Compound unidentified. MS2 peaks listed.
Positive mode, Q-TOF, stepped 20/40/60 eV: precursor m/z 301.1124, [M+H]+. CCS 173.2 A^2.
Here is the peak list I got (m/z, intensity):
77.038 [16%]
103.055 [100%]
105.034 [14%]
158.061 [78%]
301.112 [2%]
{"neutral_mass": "300.1045", "precursor_ion": "C15H17N4OS+", "fragments": "158.061 C10H8NO+, 77.038 C6H5+", "diagnostic_ions": "77.038 = phenyl", "formula": "C15H16N4OS", "rdbe": "10", "groups": "thioether, benzene ring", "smiles": "CCc1nnc(SCc2ncc(-c3ccccc3)o2)n1C"}
